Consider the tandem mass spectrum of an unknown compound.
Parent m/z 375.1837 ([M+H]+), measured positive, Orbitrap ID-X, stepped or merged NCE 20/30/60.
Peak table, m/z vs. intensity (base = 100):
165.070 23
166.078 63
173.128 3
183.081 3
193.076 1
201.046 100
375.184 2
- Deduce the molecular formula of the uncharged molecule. C21H27ClN2O2
- Substance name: hydroxyzine
- Resolved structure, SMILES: OCCOCCN1CCN(C(c2ccccc2)c2ccc(Cl)cc2)CC1
